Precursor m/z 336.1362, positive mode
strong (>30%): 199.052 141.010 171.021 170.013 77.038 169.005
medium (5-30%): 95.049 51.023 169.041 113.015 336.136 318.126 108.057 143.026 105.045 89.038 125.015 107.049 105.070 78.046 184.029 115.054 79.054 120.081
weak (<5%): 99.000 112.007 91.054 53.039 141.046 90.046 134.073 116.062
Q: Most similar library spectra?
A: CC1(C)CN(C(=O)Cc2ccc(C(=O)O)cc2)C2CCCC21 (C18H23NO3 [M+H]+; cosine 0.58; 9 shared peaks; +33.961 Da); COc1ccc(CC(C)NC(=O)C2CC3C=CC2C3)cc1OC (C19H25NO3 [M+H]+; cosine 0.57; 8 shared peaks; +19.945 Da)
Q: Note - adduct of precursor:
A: [M+H]+
Q: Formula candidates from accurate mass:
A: C9H24ClFN5O3P (0.0 ppm), C18H22ClNO3 (+0.3 ppm), C13H19F2N3O5 (-1.1 ppm), C13H23Cl2N5O (+2.9 ppm), C12H22F4NO3P (+4.7 ppm); 29 CHNOPSFCl formulas within 5 ppm
Q: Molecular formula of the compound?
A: C18H22ClNO3
Q: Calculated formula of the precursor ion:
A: C18H23ClNO3+
Q: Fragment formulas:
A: 199.052 C10H12ClO2+; 171.021 C8H8ClO2+; 170.013 C8H7ClO2+; 141.010 C7H6ClO+; 77.038 C6H5+
Q: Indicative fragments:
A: 125.015 = chlorobenzyl, 77.038 = phenyl
Q: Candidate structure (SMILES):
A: CCOc1c(CNCC(O)c2ccccc2)cc(Cl)cc1OC
Q: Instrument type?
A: Orbitrap ID-X, MSn scans merged into one pseudo-MS2
Q: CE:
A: merged NCE 20/30/40/60
